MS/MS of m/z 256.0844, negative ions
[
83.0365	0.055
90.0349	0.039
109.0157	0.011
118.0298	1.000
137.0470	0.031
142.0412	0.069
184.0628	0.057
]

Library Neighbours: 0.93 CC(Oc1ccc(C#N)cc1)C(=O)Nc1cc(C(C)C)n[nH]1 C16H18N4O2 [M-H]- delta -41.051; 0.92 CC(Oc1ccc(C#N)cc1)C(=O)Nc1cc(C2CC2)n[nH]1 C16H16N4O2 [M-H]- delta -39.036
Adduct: [M-H]-
Formula: C12H11N5O2
Fragments: 137.0470 C5H5N4O-, 118.0298 C7H4NO-, 90.0349 C6H4N-, 83.0365 C2H3N4-
Smiles: c1cc(C#N)ccc1OC(C)C(=O)Nc1nnc[nH]1
Instrument: Bruker timsTOF Pro 2
Collision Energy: 40 eV
Ccs: 159.2
